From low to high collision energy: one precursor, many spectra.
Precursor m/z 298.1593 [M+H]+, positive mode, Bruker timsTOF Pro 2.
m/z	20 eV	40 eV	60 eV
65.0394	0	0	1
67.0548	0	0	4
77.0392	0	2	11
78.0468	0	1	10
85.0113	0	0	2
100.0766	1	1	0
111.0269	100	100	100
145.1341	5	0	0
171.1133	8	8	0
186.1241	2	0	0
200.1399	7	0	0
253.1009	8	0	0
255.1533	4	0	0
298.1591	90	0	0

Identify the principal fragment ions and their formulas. 111.0269 C6H7S+. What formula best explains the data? C14H23N3O2S. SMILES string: Cc1csc(CNC(=O)N2CCOC(CN(C)C)C2)c1.
